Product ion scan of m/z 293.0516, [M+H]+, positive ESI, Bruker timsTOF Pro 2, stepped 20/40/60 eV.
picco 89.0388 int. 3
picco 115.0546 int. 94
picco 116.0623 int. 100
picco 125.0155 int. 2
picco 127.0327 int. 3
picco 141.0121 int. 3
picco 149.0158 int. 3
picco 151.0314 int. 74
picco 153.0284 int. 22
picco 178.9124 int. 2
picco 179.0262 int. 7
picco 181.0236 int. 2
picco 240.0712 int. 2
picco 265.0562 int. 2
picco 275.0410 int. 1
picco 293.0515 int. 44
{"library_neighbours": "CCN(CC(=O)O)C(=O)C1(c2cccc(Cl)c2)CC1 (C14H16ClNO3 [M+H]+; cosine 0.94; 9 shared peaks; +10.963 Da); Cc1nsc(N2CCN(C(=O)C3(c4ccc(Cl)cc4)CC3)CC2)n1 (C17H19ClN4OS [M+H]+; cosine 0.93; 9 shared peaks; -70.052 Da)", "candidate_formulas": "C14H13ClN2OS (+2.1 ppm), C10H11F2N2O4P (+6.4 ppm), C7H9F5N4OS (+8.9 ppm), C8H13Cl2F3N4 (-8.9 ppm), C11H17ClN2OS2 (-9.4 ppm); 67 CHNOPSFCl formulas within 10 ppm", "formula": "C14H13ClN2OS", "fragments": "179.0262 C10H8ClO+, 151.0314 C9H8Cl+, 116.0623 C9H8+, 115.0546 C9H7+", "smiles": "c1cc(C2(C(=O)Nc3nc(C)cs3)CC2)ccc1Cl"}
